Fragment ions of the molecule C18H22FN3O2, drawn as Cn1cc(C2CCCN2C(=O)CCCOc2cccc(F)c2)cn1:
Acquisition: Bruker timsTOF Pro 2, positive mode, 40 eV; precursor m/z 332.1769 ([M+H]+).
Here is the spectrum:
mz,intensity,formula
70.0666,7,C4H8N+
94.0660,10,
95.0632,8,
108.0818,5,
120.0694,4,
133.0768,8,
135.0927,100,
152.1189,6,
CCS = 182.8
